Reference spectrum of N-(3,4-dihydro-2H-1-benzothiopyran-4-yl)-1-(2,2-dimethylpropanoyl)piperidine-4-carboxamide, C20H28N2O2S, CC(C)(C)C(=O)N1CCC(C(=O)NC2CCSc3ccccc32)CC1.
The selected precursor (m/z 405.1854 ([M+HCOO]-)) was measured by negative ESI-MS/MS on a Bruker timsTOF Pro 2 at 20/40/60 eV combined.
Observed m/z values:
134.0051 -> 5 C7H4NS- / 136.0224 -> 51 C7H6NS- / 164.0517 -> 7 /
242.0561 -> 4 / 331.1491 -> 57 C18H23N2O2S- / 359.1810 -> 100 C20H27N2O2S-
Ion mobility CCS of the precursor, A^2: 206.2
